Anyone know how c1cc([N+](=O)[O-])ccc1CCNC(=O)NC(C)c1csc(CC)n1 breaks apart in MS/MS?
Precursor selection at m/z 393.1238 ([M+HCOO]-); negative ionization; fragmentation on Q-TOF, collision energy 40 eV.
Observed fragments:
mz,Abundance
87.026,3
99.004,4
114.003,3
136.041,100
141.014,15
155.064,77
198.070,10
282.129,2
324.142,5
325.139,28
CCS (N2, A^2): 194.7
